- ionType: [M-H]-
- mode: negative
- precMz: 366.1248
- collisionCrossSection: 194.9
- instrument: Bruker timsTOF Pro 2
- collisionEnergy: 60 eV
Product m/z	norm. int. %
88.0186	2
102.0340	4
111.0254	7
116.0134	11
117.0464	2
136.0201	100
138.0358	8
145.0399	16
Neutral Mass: 367.1332
Candidate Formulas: C20H18FN3O3 (-3.1 ppm), C10H21F4N5O3S (+5.3 ppm), C10H25ClF2N5O3P (-8.4 ppm); 89 CHNOPSFCl formulas within 10 ppm
Formula: C20H18FN3O3
Fragments: 145.0399 C8H5N2O-; 138.0358 C7H5FNO-; 136.0201 C7H3FNO-; 116.0134 C7H2NO-; 111.0254 C6H4FO-
Smiles: CC1(C)CC(NC(=O)c2n[nH]c(=O)c3ccccc23)c2ccc(F)cc2O1
